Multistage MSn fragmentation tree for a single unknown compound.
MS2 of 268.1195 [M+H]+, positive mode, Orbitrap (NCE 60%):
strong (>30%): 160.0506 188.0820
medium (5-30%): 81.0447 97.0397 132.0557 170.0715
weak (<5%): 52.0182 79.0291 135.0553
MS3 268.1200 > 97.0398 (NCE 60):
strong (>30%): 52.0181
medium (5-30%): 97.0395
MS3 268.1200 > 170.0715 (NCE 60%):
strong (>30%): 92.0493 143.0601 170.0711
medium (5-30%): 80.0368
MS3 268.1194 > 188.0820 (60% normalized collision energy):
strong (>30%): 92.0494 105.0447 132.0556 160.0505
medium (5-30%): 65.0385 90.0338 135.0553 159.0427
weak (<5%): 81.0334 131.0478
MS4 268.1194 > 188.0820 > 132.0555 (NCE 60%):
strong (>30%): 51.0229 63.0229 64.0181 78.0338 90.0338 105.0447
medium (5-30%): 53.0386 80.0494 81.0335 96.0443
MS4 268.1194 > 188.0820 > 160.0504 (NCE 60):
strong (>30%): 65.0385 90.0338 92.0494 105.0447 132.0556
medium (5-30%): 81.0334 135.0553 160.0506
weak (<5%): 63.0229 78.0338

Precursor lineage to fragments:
C14H14N5O+ -(C4H6N2O)-> C10H8N3+
C14H14N5O+ -(C4H4N2)-> C10H10N3O+ -(C3H4O)-> C7H6N3+
C14H14N5O+ -(C4H4N2)-> C10H10N3O+ -(C2H4)-> C8H6N3O+
- Which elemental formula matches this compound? C14H13N5O
- Compound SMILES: CCn1c(NC(=O)c2cnccn2)nc2ccccc21
